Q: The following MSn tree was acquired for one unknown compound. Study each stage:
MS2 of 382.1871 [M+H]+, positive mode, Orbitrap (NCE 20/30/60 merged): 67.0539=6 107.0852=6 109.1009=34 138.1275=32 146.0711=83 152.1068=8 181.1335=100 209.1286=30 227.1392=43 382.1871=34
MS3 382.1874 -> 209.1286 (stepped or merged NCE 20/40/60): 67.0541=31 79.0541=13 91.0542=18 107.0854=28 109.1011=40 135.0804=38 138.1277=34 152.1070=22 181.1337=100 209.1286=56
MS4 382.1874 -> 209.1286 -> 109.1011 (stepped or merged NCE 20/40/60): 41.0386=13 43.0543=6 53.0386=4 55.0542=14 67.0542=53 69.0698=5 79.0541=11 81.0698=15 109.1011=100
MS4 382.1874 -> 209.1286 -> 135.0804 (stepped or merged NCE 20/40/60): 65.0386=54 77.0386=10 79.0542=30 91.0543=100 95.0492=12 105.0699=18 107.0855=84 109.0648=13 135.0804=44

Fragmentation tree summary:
C20H24N5O3+ -(C9H7N3O)-> C11H17N2O2+ -(C3H4N2O2)-> C8H13+
C20H24N5O3+ -(C9H7N3O)-> C11H17N2O2+ -(C2H6N2O)-> C9H11O+
{"formula": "C20H23N5O3", "smiles": "CC1CC(C)CC2(C1)NC(=O)N(CC(=O)Nc1ccc3nccnc3c1)C2=O"}
